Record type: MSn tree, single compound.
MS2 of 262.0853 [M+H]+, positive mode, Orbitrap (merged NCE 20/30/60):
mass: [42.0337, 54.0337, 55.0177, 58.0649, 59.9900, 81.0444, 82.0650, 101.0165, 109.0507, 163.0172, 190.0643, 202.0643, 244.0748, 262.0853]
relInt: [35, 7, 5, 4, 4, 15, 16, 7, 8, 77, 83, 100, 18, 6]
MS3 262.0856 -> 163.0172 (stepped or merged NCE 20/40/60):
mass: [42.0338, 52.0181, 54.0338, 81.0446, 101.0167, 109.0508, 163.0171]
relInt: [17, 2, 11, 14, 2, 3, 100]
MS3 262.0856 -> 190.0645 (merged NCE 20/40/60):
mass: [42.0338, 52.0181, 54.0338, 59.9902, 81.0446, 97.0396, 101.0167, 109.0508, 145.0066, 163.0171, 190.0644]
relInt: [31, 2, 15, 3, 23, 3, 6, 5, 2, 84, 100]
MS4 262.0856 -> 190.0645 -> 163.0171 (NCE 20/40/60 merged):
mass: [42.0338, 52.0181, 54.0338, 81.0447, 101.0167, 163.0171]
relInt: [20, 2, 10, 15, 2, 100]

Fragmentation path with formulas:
C9H16N3O4S+ -(C3H4O2)-> C6H12N3O2S+
{"formula": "C9H15N3O4S", "smiles": "CCN(CCC(=O)O)S(=O)(=O)c1cn(C)cn1"}
